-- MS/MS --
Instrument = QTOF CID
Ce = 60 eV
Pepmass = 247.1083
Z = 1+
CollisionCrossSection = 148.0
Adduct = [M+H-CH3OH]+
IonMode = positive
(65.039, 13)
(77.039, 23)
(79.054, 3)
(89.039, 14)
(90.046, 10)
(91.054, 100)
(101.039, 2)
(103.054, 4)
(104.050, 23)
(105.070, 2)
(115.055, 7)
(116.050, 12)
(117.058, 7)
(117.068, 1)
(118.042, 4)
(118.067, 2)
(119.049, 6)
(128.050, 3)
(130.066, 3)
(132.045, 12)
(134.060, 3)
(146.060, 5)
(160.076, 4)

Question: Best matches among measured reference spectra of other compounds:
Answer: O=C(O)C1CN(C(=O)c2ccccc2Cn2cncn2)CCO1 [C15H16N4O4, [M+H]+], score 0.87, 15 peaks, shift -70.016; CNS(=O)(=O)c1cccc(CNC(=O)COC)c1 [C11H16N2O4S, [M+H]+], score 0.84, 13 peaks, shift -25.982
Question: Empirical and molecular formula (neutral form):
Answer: C14H18N2O4
Question: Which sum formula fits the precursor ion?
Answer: C13H15N2O3+
Question: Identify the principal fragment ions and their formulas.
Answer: 116.050 C8H6N+; 104.050 C7H6N+; 91.054 C7H7+; 89.039 C7H5+; 77.039 C6H5+
Question: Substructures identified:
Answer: amide; methoxy; benzene ring; morpholine
Question: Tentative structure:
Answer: C1(C(N)=O)CN(C(=O)c2ccccc2COC)CCO1
